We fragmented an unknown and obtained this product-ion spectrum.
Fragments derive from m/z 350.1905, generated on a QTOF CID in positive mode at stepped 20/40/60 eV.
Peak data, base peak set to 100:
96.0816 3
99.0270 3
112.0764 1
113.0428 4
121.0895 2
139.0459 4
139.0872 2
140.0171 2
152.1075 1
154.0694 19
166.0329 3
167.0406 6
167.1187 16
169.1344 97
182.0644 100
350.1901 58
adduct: [M+H]+
neutral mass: 349.1824
precursor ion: C18H28N3O2S+
formula: C18H27N3O2S
rdbe: 7
smiles: O=C(Cc1nc(C(C)C)c(C)s1)N1CCC2(CCN(C)C2=O)CC1
